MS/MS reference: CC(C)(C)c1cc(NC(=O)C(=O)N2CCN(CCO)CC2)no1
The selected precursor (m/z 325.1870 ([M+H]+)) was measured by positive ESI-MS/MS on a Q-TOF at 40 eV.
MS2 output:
high, >30%: 157.098 167.082. mid, 5-30%: 70.065 84.068 112.064 113.071 115.087 128.095 129.103 131.119 139.088. low, <5%: 88.076 97.076 116.071.
Ion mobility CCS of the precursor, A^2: 181.7
